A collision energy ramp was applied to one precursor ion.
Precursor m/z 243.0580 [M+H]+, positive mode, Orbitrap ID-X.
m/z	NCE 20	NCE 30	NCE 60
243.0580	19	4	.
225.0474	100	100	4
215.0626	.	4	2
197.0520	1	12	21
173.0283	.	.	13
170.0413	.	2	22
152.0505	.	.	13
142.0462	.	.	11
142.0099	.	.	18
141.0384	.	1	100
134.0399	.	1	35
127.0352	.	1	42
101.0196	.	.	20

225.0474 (C10H7F2N2O2+) dominates at low energy and 141.0384 (C7H5F2N+) at high energy.
FORMULA	C10H8F2N2O3
NAME	2,4-difluoro-5-(2-oxoimidazolidin-1-yl)benzoic acid
SMILES	O=C(O)c1cc(N2CCNC2=O)c(F)cc1F
